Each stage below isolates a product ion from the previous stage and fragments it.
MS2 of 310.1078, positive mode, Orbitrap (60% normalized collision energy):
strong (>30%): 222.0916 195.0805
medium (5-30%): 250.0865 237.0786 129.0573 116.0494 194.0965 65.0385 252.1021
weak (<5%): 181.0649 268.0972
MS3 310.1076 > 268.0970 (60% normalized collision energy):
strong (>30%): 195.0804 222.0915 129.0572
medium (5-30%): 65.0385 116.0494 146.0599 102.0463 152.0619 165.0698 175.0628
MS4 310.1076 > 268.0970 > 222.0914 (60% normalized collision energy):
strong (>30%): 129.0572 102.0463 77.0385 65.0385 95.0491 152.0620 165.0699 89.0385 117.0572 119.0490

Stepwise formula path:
C18H16NO4+ -(C2H2O)-> C16H14NO3+ -(CH2O2)-> C15H12NO+
Which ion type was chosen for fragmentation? [M+H]+. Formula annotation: C18H15NO4. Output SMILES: COC(=O)c1nc(C)c2cc(Oc3ccccc3)ccc2c1O.
